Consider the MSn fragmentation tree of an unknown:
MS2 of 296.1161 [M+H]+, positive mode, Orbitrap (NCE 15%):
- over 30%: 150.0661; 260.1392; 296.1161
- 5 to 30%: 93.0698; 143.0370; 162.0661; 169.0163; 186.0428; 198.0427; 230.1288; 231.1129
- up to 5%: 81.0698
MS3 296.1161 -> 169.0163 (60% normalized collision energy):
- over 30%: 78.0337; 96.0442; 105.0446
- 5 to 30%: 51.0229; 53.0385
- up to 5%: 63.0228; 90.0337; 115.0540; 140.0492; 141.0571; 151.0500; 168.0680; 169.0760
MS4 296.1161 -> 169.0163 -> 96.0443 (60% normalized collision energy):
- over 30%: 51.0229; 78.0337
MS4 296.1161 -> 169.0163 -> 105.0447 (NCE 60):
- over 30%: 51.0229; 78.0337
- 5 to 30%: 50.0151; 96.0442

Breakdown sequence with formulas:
C14H19ClN3O2+ -(C7H13NO)-> C7H6ClN2O+ -(C2ClN)-> C5H6NO+
C14H19ClN3O2+ -(C7H13NO)-> C7H6ClN2O+ -(CHClO)-> C6H5N2+
- State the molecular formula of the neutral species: C14H18ClN3O2
- Which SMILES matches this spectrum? Cc1c(Cl)cncc1NC(=O)N1CCC12CCOCC2
